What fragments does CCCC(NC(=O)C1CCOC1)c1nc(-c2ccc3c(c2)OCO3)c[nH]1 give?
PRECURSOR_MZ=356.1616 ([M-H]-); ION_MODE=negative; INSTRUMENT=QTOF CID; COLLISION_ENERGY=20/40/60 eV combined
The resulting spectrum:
Peak       MZ         Abundance
--------------------------------
1          84.0455    25
2          114.0564   100
3          197.0725   6
4          198.0795   5
5          212.0956   8
6          213.1038   10
7          241.0988   38
8          356.1622   98
